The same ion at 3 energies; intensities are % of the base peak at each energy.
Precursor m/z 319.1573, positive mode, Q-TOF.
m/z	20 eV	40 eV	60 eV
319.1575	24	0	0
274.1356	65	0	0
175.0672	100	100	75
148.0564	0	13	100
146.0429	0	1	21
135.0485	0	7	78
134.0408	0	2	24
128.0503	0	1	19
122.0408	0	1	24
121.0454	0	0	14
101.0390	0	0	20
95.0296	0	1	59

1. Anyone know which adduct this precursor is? [M+H]+
2. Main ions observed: 274.1356 C15H17FN3O+, 175.0672 C10H8FN2+, 95.0296 C6H4F+
3. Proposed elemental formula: C16H19FN4O2
4. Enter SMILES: CC1OCCN(Cc2ccn(-c3ccc(F)cc3)n2)C1C(N)=O
